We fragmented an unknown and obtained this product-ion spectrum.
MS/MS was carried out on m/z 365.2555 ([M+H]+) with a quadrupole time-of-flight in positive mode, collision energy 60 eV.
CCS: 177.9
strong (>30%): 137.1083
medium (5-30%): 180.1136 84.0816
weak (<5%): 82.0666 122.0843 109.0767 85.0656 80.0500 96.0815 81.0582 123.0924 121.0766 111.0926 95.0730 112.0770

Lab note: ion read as [M+H]+, so M = 365.2555 - 1.0073 = 364.2482 Da.
Mass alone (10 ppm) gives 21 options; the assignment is C19H32N4O3, error +2.1 ppm, RDBE 6.
Peak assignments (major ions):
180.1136 C9H14N3O+, loss of C10H19NO2
137.1083 C8H13N2+, loss of C11H20N2O3
122.0843 C7H10N2+, loss of C12H23N2O3
109.0767 C6H9N2+, loss of C13H24N2O3
84.0816 C5H10N+, loss of C14H23N3O3; tetrahydropyridinium (piperidine type)
82.0666 C5H8N+, loss of C14H25N3O3
The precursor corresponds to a C19H32N4O3 species with structure Cn1nc(C)c(CCNC(=O)N2CCC(OCC3CCCO3)CC2)c1C.
